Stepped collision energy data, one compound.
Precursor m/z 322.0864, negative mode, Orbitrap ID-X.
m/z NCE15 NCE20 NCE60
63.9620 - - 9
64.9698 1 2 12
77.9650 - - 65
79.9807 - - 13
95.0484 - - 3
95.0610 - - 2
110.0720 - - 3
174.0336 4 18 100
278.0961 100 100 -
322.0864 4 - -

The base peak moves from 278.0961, C13H16N3O2S-, at the lowest energy to 174.0336, C5H8N3O2S-, at the highest.
- Adduct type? [M-H]-
- Note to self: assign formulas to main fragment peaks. 278.0961 C13H16N3O2S-; 174.0336 C5H8N3O2S-; 79.9807 H2NO2S-; 77.9650 NO2S-; 64.9698 HO2S-
- Which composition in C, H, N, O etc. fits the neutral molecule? C14H17N3O4S
- SMILES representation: Cc1cnn(C)c1S(=O)(=O)NCc1ccccc1CC(=O)O
